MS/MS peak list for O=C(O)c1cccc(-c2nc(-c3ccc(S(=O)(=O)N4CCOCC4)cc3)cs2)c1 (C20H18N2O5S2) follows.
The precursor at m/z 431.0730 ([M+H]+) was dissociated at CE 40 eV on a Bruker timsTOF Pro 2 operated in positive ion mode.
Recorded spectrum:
86.0608 : 3 (C4H8NO+)
134.0189 : 3
264.0486 : 2 (C16H10NOS+)
280.0432 : 100 (C16H10NO2S+)
281.0507 : 69
296.0388 : 16
344.0058 : 3 (C16H10NO4S2+)
431.0746 : 17 (C20H19N2O5S2+)
CCS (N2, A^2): 210.9
